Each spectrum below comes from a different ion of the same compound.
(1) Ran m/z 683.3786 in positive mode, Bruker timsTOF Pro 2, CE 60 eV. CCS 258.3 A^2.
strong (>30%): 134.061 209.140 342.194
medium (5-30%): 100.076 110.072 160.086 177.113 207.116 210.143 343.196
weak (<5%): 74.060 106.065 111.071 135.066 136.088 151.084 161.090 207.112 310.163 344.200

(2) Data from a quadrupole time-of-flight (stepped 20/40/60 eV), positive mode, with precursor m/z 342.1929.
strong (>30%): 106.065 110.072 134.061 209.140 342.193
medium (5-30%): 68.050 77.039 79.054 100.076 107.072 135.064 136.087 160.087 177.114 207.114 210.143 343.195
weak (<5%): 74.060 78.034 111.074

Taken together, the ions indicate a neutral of 341.1857 from 683.3786 as [2M+H]+; 341.1856 from 342.1929 as [M+H]+.
- Which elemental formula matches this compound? C18H23N5O2
- Fragment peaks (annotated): from the [2M+H]+ precursor, 342.194 C18H24N5O2+, 209.140 C10H17N4O+, 160.086 C9H10N3+, 134.061 C8H8NO+, 110.072 C5H8N3+
- Any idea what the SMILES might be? COC1CC(c2nc(C3CC3)n[nH]2)N(C(=O)Cc2ccc(C)nc2)C1
